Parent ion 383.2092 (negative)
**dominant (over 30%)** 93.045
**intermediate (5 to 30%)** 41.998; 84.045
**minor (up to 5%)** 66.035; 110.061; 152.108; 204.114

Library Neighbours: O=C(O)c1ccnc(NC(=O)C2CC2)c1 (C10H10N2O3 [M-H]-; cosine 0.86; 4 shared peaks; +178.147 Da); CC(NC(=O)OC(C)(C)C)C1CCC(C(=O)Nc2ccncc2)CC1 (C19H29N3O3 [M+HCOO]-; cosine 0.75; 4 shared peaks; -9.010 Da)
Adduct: [M-H]-
Candidate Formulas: C21H28N4O3 (+0.9 ppm), C19H30F2N4S (+1.4 ppm), C11H26F2N10O3 (+1.9 ppm), C21H36O2S2 (+2.1 ppm), C18H34F2O4S (+4.9 ppm); 29 CHNOPSFCl formulas within 5 ppm
Formula: C21H28N4O3
Fragments: 204.114 C11H14N3O-, 110.061 C6H8NO-, 93.045 C5H5N2-, 84.045 C4H6NO-, 41.998 CNO-
Rdbe: 10
Smiles: O=C(Nc1ccccn1)C1CCN(C(=O)C2CCN(C(=O)C3CC3)CC2)CC1
Instrument: Orbitrap ID-X
Collision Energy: 60% (normalized)
